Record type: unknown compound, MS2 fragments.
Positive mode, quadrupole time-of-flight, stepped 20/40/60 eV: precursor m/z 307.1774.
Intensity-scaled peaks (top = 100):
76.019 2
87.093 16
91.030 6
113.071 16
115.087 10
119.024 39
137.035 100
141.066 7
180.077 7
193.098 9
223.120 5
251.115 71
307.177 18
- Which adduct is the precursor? [M+H]+
- Candidate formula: C15H22N4O3
- Groups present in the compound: lactam, urea, pyridine, piperazine
- What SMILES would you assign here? C1CNC(=O)C(C)N1C(=O)Nc1ccc(OCC(C)C)nc1
